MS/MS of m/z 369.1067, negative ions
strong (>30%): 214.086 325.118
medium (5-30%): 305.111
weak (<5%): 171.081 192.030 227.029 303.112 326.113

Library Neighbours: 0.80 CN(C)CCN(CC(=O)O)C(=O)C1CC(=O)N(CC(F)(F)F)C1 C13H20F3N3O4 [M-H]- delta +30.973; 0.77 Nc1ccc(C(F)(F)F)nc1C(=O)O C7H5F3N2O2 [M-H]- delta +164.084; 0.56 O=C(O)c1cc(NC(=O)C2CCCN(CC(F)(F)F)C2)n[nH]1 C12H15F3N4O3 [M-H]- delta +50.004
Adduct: [M-H]-
Formula: C17H17F3N2O4
Fragments: 325.118 C16H16F3N2O2-; 214.086 C13H12NO2-
Neutral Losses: CO2 (carbon dioxide) to 325.118
Smiles: O=C(O)C1CN(C(=O)C2CC(=O)N(CC(F)(F)F)C2)Cc2ccccc21
Instrument: Bruker timsTOF Pro 2
Collision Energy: 20 eV
Ccs: 250.2
